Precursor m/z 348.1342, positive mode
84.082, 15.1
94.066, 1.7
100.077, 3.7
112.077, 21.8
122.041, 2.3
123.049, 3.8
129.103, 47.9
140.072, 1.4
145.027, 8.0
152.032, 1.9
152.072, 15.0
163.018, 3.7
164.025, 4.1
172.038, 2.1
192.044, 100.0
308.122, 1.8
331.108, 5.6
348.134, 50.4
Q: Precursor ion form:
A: [M+H]+
Q: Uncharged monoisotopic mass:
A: 347.1257
Q: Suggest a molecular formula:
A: C15H17F4N3O2
Q: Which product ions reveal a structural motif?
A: 84.082 = tetrahydropyridinium (piperidine type)
Q: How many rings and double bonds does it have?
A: 7
Q: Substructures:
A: amide; aniline nitrogen; benzene ring; piperidine; trifluoromethyl; aryl fluoride
Q: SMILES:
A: NC(=O)C1CCCN(C(=O)CNc2ccc(F)c(C(F)(F)F)c2)C1
Q: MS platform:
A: Bruker timsTOF Pro 2
Q: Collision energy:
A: 20/40/60 eV combined
Q: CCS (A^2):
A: 176.1
